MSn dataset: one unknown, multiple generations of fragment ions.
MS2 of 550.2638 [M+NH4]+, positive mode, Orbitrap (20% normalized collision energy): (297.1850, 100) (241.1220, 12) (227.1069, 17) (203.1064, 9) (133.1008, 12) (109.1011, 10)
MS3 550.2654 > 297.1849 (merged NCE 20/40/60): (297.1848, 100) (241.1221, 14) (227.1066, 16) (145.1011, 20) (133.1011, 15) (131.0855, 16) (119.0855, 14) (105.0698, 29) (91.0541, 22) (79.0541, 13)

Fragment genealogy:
C28H40NO10+ -(C8H15NO8)-> C20H25O2+
{"formula": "C28H36O10", "name": "Dehydroandrographolide succinate", "smiles": "C=C1CCC2C(C)(COC(=O)CCC(=O)O)C(OC(=O)CCC(=O)O)CCC2(C)C1C=CC1=CCOC1=O"}
